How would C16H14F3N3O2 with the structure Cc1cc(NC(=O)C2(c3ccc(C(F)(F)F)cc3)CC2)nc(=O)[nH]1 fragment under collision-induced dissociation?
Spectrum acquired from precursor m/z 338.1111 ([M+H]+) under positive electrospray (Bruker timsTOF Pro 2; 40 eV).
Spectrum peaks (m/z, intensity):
115.0550, 2
116.0629, 10
145.0457, 8
164.0438, 5
165.0517, 100
183.0428, 4
185.0583, 99
